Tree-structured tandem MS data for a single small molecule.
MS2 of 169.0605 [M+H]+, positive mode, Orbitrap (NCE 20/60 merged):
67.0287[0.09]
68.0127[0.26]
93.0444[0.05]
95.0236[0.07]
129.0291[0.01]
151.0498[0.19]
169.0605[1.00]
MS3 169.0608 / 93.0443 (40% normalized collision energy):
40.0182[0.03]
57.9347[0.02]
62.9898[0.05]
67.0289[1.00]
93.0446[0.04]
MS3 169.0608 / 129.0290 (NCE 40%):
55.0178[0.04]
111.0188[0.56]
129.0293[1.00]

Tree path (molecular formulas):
C7H9N2O3+, minus C2H4O3 gives C5H5N2+
C7H9N2O3+, minus C3H4 gives C4H5N2O3+
FORMULA	C7H8N2O3
SMILES	O=C(O)c1cc2n(n1)CCCO2
NAME	6,7-dihydro-5H-pyrazolo[5,1-b][1,3]oxazine-2-carboxylic acid
